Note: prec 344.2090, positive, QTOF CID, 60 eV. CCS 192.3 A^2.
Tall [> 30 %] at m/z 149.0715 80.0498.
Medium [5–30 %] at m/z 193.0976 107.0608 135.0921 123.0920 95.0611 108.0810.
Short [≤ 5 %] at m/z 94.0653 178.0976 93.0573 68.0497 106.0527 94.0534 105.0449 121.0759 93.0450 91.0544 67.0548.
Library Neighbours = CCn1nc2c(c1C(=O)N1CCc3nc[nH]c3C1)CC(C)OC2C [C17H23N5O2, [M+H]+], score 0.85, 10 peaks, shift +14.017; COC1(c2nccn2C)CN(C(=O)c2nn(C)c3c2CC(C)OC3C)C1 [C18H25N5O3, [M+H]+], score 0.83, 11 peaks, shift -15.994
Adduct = [M+H]+
Formula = C18H25N5O2
Fragments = 193.0976 C10H13N2O2+; 149.0715 C8H9N2O+; 80.0498 C5H6N+
Groups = amide; imidazole; pyrazole
Smiles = CCn1cnc2c1CCN(C(=O)c1nn(C)c3c1CC(C)OC3C)C2
